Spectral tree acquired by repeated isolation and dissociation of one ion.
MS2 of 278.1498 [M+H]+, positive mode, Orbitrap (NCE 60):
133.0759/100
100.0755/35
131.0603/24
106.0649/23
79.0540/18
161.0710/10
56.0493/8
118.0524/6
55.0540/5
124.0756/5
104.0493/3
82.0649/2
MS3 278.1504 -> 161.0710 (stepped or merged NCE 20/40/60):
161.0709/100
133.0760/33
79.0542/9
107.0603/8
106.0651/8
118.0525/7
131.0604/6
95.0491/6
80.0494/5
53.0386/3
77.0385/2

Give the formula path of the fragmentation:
C14H20N3O3+ -(C5H11NO2)-> C9H9N2O+
Best-fit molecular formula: C14H19N3O3
Connectivity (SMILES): O=C(O)CCCCNC(=O)C1CCc2ncncc2C1
